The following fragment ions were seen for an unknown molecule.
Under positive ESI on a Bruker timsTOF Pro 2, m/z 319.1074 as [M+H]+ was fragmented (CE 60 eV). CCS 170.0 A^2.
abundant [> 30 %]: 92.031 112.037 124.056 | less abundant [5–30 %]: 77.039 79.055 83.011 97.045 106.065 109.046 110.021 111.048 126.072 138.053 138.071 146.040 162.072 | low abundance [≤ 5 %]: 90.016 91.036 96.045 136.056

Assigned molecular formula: C14H14F4N2O2
Please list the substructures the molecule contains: amide; lactam; benzene ring; trifluoromethyl; aryl fluoride
Elucidated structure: FC(F)(F)CN1CC(C(=O)Nc2ccc(C)cc2F)CC1=O
